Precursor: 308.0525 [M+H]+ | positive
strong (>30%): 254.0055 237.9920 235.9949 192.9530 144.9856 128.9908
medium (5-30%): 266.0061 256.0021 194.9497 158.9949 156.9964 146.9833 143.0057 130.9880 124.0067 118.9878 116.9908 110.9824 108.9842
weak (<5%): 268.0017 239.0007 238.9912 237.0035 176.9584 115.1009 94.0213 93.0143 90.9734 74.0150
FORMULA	C12H15ClFNO3S
FRAGMENTS	254.0055 C8H10ClFNO3S+; 235.9949 C8H8ClFNO2S+; 192.9530 C6H3ClFO2S+; 128.9908 C6H3ClF+; 108.9842 C6H2Cl+
GROUPS	sulfonamide; benzene ring; aryl fluoride; aryl chloride
SMILES	c1(Cl)cccc(F)c1S(=O)(=O)N1CCOCCC1C
INSTRUMENT	Bruker timsTOF Pro 2
COLLISION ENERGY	stepped 20/40/60 eV
CCS	153.7
